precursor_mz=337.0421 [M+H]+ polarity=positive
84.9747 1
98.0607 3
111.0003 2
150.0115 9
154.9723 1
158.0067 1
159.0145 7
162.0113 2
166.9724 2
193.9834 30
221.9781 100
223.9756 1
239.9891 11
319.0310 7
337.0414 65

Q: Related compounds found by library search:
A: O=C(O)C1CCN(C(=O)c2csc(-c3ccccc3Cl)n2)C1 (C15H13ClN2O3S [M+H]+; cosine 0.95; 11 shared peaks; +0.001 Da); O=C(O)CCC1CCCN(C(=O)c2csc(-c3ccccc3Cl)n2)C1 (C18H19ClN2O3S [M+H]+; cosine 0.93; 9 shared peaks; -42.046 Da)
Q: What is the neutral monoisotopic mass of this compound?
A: 336.0335
Q: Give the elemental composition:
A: C15H13ClN2O3S
Q: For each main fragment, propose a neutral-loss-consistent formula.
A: 319.0310 C15H12ClN2O2S+; 221.9781 C10H5ClNOS+; 193.9834 C9H5ClNS+; 159.0145 C9H5NS+
Q: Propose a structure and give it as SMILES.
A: O=C(O)C1CCN(C(=O)c2csc(-c3cccc(Cl)c3)n2)C1
Q: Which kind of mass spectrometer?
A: Bruker timsTOF Pro 2
Q: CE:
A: stepped 20/40/60 eV
Q: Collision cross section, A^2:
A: 177.7
